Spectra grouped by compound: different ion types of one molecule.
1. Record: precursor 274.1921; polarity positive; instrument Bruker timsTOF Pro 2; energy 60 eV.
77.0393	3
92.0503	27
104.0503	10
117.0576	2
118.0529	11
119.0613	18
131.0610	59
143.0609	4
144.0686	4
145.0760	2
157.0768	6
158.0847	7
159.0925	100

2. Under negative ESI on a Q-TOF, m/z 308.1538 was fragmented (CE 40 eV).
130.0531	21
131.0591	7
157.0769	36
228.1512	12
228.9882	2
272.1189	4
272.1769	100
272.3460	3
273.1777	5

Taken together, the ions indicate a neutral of 273.1848 from 274.1921 as [M+H]+, 273.1844 from 308.1538 as [M+Cl]-.
formula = C16H23N3O
fragments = from the [M+H]+ precursor, 159.0925 C10H11N2+; 131.0610 C8H7N2+; 119.0613 C7H7N2+; 118.0529 C7H6N2+; 92.0503 C6H6N+
smiles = CC1CN(CCCc2nc3ccccc3[nH]2)CC(C)O1
